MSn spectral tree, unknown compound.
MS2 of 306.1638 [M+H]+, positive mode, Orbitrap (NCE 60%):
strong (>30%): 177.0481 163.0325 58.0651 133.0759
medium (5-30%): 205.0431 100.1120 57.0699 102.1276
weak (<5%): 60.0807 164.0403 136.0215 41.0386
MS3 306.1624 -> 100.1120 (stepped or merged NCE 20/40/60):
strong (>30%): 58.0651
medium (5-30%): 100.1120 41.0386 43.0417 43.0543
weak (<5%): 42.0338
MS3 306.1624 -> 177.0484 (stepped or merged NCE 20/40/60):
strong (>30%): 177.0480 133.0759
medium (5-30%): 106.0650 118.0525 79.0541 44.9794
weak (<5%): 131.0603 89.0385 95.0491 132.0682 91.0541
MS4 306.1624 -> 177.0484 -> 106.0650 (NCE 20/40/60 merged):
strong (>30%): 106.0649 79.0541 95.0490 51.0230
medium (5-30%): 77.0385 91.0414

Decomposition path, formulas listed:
C16H24N3OS+ -(C10H10N2OS)-> C6H14N+
C16H24N3OS+ -(C7H15NO)-> C9H9N2S+ -(C2HNS)-> C7H8N+
Q: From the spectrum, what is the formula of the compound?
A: C16H23N3OS
Q: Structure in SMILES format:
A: Cc1ccc2nc(SCC(=O)N(C(C)C)C(C)C)[nH]c2c1
